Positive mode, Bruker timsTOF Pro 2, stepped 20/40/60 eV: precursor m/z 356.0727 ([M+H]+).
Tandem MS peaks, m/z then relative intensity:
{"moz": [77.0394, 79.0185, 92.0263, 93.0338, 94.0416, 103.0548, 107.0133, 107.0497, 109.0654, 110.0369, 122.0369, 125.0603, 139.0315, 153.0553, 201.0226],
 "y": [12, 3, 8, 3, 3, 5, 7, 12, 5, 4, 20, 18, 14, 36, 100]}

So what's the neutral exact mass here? 355.0645
Which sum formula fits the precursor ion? C16H19ClNO4S+
Annotated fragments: 201.0226 C8H9O4S+, 139.0315 C8H8Cl+, 125.0603 C7H9O2+, 107.0497 C7H7O+, 77.0394 C6H5+
What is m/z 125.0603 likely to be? C7H9O2+
Product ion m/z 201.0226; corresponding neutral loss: C8H10ClN
Substructure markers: 77.0394 = phenyl
Predicted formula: C16H18ClNO4S
Determine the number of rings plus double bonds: 8
Structural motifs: methoxy; sulfonamide; benzene ring; aryl chloride
Molecule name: N-[2-(4-chlorophenyl)ethyl]-2,4-dimethoxybenzene-1-sulfonamide
Please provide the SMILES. COc1ccc(S(=O)(=O)NCCc2ccc(Cl)cc2)c(OC)c1
